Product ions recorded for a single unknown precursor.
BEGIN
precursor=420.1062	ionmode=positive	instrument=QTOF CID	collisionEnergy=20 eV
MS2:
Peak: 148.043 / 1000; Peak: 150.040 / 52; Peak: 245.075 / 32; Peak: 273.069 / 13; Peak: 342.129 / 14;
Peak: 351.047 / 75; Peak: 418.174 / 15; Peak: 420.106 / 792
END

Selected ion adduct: [M+H]+. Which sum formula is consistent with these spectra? C16H22FN3O5S2. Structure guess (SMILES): S(C)(=O)(=O)N1CCCC1C(=O)N1CCN(S(=O)(=O)c2ccccc2F)CC1. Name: 1-(2-fluorobenzenesulfonyl)-4-(1-methanesulfonylpyrrolidine-2-carbonyl)piperazine.
